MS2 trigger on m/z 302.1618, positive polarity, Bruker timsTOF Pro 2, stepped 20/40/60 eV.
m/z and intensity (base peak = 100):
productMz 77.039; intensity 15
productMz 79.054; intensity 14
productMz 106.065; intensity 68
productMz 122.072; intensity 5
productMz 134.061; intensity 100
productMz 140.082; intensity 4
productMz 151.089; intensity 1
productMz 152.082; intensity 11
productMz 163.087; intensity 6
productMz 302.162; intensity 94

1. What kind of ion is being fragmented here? [M+H]+
2. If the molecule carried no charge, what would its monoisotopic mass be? 301.1539
3. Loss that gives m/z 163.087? C6H9N3O
4. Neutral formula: C15H19N5O2
5. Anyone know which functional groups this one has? amide, pyridine
6. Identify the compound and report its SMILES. c1(C2OCCC2CNC(=O)c2ccc(C)nc2C)ncn[nH]1
